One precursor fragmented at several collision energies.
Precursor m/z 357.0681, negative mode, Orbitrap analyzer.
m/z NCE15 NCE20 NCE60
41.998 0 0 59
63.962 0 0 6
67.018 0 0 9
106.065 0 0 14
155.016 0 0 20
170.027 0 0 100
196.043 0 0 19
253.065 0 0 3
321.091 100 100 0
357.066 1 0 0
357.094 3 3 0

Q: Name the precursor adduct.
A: [M+Cl]-
Q: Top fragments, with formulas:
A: 321.091 C15H17N2O4S-; 41.998 CNO-
Q: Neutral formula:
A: C15H18N2O4S
Q: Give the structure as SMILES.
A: Cc1ccc(S(=O)(=O)NCCCNC(=O)c2ccco2)cc1
